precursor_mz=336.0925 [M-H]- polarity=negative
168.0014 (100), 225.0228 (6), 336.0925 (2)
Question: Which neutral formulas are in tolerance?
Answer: C8H19Cl2F2N7O (+0.5 ppm), C16H17ClFN3O2 (+1.3 ppm), C11H22F3NO3S2 (+1.4 ppm), C12H15F4N5S (+4.0 ppm), C14H21F2NO2S2 (+4.7 ppm); 35 CHNOPSFCl formulas within 5 ppm
Question: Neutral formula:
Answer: C16H17ClFN3O2
Question: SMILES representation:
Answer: CNC(=O)C1CCCCN1C(=O)c1[nH]c2ccc(F)cc2c1Cl
Question: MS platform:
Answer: Orbitrap ID-X
Question: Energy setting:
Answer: 30% (normalized)
